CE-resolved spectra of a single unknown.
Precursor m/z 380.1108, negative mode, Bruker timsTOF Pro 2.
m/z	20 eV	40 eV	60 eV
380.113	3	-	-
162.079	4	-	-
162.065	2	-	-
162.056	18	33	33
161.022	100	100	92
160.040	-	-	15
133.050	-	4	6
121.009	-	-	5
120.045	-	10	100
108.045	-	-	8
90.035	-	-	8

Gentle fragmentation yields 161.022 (C7H4F3O-) as the main ion, while stronger fragmentation makes 120.045 (C7H6NO-) the main ion.
{"adduct": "[M-H]-", "fragments": "162.056 C9H8NO2-; 161.022 C7H4F3O-; 160.040 C9H6NO2-; 120.045 C7H6NO-", "formula": "C19H18F3NO4", "smiles": "O=C1CCc2ccc(OCC(O)COc3ccccc3C(F)(F)F)cc2N1"}
